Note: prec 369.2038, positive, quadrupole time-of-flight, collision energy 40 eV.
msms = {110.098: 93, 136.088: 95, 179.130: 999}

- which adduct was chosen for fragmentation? [M+H]+
- What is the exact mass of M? 368.1961
- Formula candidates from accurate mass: C19H24N6O2 (+1.2 ppm), C17H29N4O3P (-3.3 ppm), C16H30F2N2O3S (+5.4 ppm); 54 CHNOPSFCl formulas within 10 ppm
- Composition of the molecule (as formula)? C19H24N6O2
- MS2 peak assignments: 179.130 C9H15N4+, 136.088 C7H10N3+, 110.098 C7H12N+
- What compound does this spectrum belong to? 1-{[3-(3-methoxy-4-methylphenyl)-1,2,4-oxadiazol-5-yl]methyl}-3-[(1H-1,2,4-triazol-1-yl)methyl]piperidine
- Best-matching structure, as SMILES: c1(-c2ccc(C)c(OC)c2)noc(CN2CCCC(Cn3cncn3)C2)n1
